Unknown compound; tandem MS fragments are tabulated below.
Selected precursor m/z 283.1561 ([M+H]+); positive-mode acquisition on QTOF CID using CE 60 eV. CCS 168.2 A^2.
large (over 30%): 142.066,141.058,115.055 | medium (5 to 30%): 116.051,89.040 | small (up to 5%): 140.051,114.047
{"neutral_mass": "282.1481", "fragments": "142.066 C10H8N+; 141.058 C10H7N+; 140.051 C10H6N+", "formula": "C16H18N4O", "smiles": "CCCCc1nnc(NCc2cccc3cccnc23)o1"}
